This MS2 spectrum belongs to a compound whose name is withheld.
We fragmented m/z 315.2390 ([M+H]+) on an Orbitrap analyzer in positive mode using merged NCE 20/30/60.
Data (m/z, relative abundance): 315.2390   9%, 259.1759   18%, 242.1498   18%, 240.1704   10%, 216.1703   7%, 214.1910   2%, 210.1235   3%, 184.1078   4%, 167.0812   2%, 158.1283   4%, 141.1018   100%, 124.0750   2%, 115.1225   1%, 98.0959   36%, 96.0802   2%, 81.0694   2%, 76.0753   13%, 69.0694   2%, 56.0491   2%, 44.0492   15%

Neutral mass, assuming [M+H]+: 315.2390 - 1.0073 = 314.2317 Da.
Searching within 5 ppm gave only C15H30N4O3 (-0.2 ppm, RDBE 3), so the assignment is unambiguous.
Working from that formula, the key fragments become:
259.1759 C11H23N4O3+, loss of butene (C4H8)
242.1498 C11H20N3O3+, loss of C4H11N
240.1704 C12H22N3O2+, loss of C3H9NO
216.1703 C10H22N3O2+, loss of C5H9NO
158.1283 C7H16N3O+, loss of C8H15NO2
141.1018 C7H13N2O+, loss of C8H18N2O2
98.0959 C6H12N+, loss of C9H19N3O3
76.0753 C3H10NO+, loss of C12H21N3O2
44.0492 C2H6N+, loss of C13H25N3O3
Final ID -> COCCNC(=O)NCC1CCN(C(=O)NC(C)(C)C)CC1 | C15H30N4O3
